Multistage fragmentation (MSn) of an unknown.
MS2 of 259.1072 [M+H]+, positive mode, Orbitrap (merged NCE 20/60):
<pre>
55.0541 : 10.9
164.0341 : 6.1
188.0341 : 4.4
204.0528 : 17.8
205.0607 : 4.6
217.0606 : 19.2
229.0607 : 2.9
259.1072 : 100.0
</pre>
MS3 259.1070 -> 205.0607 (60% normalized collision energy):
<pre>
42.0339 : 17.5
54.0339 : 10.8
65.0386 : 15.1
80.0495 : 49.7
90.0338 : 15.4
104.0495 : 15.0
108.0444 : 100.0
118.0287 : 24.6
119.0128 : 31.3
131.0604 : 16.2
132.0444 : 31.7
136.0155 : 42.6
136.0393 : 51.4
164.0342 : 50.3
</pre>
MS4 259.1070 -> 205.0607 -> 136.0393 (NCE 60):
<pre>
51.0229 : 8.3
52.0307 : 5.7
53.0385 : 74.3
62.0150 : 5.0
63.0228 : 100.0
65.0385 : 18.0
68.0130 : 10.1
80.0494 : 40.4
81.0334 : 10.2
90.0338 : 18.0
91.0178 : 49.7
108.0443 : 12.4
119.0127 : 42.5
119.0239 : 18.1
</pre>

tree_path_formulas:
C14H15N2O3+ -(C4H6)-> C10H9N2O3+
FORMULA	C14H14N2O3
SMILES	O=C(O)c1ccc2c(=O)n3c(nc2c1)CCCCC3
